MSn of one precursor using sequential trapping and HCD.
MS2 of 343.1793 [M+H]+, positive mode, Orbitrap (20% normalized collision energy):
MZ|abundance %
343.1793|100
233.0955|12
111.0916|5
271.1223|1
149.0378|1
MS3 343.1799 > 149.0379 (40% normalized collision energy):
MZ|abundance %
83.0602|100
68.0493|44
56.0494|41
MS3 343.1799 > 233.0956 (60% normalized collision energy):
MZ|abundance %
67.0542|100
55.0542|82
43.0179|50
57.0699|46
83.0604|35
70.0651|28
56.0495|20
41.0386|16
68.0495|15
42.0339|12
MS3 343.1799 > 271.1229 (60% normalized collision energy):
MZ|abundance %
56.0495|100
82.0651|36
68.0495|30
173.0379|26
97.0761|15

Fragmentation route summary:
C15H27N4O3S+ -(C11H18N2O)-> C4H9N2O2S+
C15H27N4O3S+ -(C6H10N2)-> C9H17N2O3S+
C15H27N4O3S+ -(C4H8O)-> C11H19N4O2S+
Question: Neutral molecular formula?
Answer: C15H26N4O3S
Question: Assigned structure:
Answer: Cc1nn(C)c(C)c1S(=O)(=O)NC1CCN(C2CCOCC2)C1
